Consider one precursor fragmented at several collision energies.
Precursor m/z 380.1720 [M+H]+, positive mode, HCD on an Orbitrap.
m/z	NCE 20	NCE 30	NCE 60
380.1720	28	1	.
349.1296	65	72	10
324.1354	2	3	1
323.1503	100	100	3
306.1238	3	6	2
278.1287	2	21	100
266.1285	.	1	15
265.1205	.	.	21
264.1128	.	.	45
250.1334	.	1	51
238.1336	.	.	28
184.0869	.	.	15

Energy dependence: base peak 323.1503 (C18H19N4O2+) at low CE -> 278.1287 (C17H16N3O+) at high CE.
{"formula": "C20H21N5O3", "smiles": "CNC(=O)NC(=O)Cn1c2c(c(=O)n3nc(-c4cccc(C)c4)cc13)CCC2"}
